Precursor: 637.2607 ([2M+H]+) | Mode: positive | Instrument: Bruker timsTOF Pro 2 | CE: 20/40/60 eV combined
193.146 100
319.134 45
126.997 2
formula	C14H18N6OS
rdbe	9
smiles	O=C(Nc1nccs1)N1CCC(c2nnc3n2CCC3)CC1
